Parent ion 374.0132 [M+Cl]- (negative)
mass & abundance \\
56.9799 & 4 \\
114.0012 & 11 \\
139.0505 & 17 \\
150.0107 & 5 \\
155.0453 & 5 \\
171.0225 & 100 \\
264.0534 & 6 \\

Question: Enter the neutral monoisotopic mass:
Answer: 339.0444
Question: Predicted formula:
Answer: C14H14ClN3O3S
Question: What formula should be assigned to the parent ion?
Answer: C14H14Cl2N3O3S-
Question: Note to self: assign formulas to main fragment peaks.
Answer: 56.9799 C2HS-
Question: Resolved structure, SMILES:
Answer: Cn1c(SCC(=O)Nc2ccc(Cl)cc2)cc(=O)n(C)c1=O
Question: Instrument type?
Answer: Orbitrap ID-X
Question: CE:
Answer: NCE 60%
